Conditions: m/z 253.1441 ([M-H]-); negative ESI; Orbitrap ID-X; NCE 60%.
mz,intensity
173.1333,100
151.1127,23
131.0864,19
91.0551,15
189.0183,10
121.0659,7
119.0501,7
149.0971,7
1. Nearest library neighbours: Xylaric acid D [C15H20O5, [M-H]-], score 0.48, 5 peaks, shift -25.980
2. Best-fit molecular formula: C14H22O4
3. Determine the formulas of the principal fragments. 173.1333 C13H17-, 151.1127 C10H15O-, 131.0864 C10H11-
4. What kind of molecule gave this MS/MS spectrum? Prenol lipids / Monoterpenoids
5. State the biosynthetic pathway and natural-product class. Terpenoids; Sesquiterpenoids; Cadinane sesquiterpenoids
6. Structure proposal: CC(C)C1CCC(CO)=CC1C=C(CO)C(=O)O
7. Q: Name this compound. Gliocladic acid
